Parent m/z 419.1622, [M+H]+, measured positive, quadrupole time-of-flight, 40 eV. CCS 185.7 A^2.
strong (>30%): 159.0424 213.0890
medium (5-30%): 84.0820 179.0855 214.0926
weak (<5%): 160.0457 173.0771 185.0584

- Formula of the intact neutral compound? C19H25F3N2O3S
- Note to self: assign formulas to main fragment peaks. 213.0890 C12H12F3+; 159.0424 C8H6F3+; 84.0820 C5H10N+
- Please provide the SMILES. CS(=O)(=O)NC1CCCN(C(=O)C2(c3cccc(C(F)(F)F)c3)CCCC2)C1
